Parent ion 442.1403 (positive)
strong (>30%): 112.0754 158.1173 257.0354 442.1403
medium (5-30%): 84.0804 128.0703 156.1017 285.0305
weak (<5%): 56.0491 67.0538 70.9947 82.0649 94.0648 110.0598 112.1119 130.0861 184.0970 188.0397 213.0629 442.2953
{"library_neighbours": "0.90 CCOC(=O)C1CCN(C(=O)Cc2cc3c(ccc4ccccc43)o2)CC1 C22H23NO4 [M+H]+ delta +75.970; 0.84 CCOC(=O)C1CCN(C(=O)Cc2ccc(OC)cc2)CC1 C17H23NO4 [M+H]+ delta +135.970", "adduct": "[M+H]+", "formula": "C20H22F3N3O3S", "diagnostic_ions": "84.0804 = tetrahydropyridinium (piperidine type)", "groups": "ester; amide; aniline nitrogen; benzene ring; piperidine; thiazole; trifluoromethyl", "smiles": "CCOC(=O)C1CCN(C(=O)Cc2csc(Nc3cccc(C(F)(F)F)c3)n2)CC1", "instrument": "Orbitrap ID-X", "collision_energy": "stepped or merged NCE 20/45/60"}
